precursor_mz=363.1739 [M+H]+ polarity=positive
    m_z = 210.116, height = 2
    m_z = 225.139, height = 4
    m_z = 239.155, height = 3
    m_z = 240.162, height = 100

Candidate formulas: C19H26N2O3S (+0.6 ppm), C17H28F2N2S2 (+1.2 ppm), C14H27ClN6OS (+2.9 ppm), C24H23FO2 (-4.4 ppm); 41 CHNOPSFCl formulas within 5 ppm. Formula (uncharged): C19H26N2O3S. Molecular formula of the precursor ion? C19H27N2O3S+. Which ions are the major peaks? 225.139 C15H17N2+. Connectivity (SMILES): c1(C)cc(-c2cc(C)c(N)c(C)c2)cc(C)c1NCCCS(=O)(=O)O. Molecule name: TMB-PS. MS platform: Orbitrap ID-X. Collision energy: NCE 60.
